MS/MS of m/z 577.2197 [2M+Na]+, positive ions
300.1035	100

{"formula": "C10H14F3N5O", "precursor_ion": "C20H28F6N10NaO2+", "instrument": "Bruker timsTOF Pro 2", "collision_energy": "40 eV", "ccs": "220.0"}
